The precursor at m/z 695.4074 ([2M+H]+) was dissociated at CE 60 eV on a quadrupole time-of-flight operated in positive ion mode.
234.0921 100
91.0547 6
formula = C22H25N3O
fragments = 234.0921 C16H12NO+, 91.0547 C7H7+
smiles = CC1(C)CN(C(=O)c2cn(Cc3ccccc3)c3ccccc23)CCN1
